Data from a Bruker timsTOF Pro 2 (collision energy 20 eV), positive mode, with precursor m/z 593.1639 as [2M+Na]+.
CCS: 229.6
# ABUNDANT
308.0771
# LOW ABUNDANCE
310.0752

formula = C12H16ClN3O3
precursor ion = C24H32Cl2N6NaO6+
fragments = 308.0771 C12H16ClN3NaO3+
